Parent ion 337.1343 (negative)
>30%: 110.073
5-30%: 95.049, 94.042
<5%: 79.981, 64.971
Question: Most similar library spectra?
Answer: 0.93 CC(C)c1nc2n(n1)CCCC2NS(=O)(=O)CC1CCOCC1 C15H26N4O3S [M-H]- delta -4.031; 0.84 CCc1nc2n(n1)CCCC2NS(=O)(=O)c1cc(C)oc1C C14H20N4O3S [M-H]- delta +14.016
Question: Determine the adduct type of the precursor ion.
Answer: [M-H]-
Question: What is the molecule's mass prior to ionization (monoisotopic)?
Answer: 338.1413
Question: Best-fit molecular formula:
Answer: C15H22N4O3S
Question: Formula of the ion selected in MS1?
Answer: C15H21N4O3S-
Question: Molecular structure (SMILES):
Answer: Cc1cc(S(=O)(=O)NC2CCCn3nc(C(C)C)nc32)c(C)o1
Question: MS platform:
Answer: Bruker timsTOF Pro 2
Question: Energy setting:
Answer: 60 eV
Question: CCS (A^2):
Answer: 181.4
